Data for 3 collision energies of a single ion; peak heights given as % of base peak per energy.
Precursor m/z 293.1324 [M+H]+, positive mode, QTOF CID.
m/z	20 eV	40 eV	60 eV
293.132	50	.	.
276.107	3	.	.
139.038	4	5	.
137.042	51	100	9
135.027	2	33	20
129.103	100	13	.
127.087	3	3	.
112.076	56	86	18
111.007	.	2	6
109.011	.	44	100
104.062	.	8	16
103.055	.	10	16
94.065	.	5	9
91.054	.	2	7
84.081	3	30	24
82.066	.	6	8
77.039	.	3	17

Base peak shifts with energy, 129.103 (C6H13N2O+) first, then 109.011 (C6H5S+) at the top of the ramp.
fragments: 137.042 C8H9S+, 135.027 C8H7S+, 129.103 C6H13N2O+, 112.076 C6H10NO+, 109.011 C6H5S+, 84.081 C5H10N+, 77.039 C6H5+
formula: C15H20N2O2S
smiles: CC(Sc1ccccc1)C(=O)N1CCC(C(N)=O)CC1
